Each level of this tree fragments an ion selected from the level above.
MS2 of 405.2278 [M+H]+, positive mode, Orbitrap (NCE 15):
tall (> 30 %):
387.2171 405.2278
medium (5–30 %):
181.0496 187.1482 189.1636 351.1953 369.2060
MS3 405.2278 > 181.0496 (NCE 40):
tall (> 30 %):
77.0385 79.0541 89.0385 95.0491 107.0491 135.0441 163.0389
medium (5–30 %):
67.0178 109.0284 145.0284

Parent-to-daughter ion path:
C23H33O6+ -(C14H24O2)-> C9H9O4+
Assigned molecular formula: C23H32O6
Class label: Organoheterocyclic compounds > Benzofurans
Name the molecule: Mer NF5003B
Propose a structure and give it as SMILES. CC1CCC2C(C)(C)C(O)C(O)CC2(C)C12Cc1c(O)cc(CO)c(C=O)c1O2
